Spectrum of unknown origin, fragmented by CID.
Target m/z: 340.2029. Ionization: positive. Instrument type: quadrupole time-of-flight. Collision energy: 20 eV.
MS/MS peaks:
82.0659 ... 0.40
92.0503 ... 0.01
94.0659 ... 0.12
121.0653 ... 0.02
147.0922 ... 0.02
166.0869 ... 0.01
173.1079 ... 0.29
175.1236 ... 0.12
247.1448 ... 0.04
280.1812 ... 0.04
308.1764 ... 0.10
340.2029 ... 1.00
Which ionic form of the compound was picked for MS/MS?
[M+H]+
Annotated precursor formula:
C20H26N3O2+
Main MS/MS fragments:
173.1079 C11H13N2+, 94.0659 C6H8N+, 82.0659 C5H8N+
Which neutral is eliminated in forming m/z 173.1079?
C9H13NO2
Neutral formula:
C20H25N3O2
Annotated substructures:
amide, methoxy, tertiary amine, benzene ring, pyridine, piperidine
Annotation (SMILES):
COC(C(=O)NC1CCN(Cc2cccnc2)CC1)c1ccccc1
